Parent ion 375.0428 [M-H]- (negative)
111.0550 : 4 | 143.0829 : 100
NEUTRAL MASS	376.0496
FORMULA	C14H17ClN2O6S
PRECURSOR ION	C14H16ClN2O6S-
FRAGMENTS	143.0829 C6H11N2O2-, 111.0550 C5H7N2O-
SMILES	COCCN1CN(S(=O)(=O)c2cc(C(=O)O)cc(Cl)c2C)CC1=O
INSTRUMENT	Bruker timsTOF Pro 2
COLLISION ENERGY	60 eV
CCS	177.2
